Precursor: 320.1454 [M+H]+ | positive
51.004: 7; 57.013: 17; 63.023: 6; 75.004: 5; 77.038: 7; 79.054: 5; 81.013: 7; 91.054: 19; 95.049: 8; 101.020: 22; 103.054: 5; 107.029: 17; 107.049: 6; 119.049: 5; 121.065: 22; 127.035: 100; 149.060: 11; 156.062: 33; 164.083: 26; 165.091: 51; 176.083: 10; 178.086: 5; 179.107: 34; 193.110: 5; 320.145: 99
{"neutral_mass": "319.1384", "formula": "C18H19F2NO2", "fragments": "179.107 C11H15O2+; 165.091 C10H13O2+; 164.083 C10H12O2+; 156.062 C8H8F2N+; 127.035 C7H5F2+", "rdbe": "9", "name": "2-[(3,5-difluorophenyl)methyl]-6,7-dimethoxy-1,2,3,4-tetrahydroisoquinoline", "smiles": "c1(OC)cc2c(cc1OC)CN(Cc1cc(F)cc(F)c1)CC2", "instrument": "Orbitrap ID-X, MSn scans merged into one pseudo-MS2", "collision_energy": "stepped or merged NCE 20/30/40/45/60"}
